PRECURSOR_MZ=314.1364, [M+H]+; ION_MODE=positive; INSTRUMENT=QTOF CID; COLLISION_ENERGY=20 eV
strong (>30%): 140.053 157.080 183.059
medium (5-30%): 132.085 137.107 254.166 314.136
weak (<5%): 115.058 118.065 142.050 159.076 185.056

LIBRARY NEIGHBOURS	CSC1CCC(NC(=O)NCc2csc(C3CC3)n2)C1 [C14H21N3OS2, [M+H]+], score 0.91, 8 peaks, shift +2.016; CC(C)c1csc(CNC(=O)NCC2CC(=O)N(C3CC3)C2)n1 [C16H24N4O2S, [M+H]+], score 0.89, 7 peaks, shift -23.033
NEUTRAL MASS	313.1283
FORMULA	C14H23N3OS2
SMILES	CSC1CCC(NC(=O)NCc2csc(C(C)C)n2)C1
